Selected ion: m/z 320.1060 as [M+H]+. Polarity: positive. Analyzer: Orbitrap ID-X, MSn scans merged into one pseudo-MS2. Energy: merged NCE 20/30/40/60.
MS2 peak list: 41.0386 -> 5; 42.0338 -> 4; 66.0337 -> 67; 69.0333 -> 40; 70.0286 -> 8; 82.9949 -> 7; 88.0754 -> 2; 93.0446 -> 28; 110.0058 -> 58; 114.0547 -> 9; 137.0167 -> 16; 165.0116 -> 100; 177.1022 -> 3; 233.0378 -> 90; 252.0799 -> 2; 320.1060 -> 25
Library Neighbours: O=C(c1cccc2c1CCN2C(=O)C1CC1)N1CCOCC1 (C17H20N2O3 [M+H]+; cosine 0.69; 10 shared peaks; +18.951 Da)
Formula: C15H17N3O3S
Name: N-[3-cyano-4-methyl-5-(morpholin-4-ylcarbonyl)thien-2-yl]cyclopropanecarboxamide
Smiles: Cc1c(C(=O)N2CCOCC2)sc(NC(=O)C2CC2)c1C#N
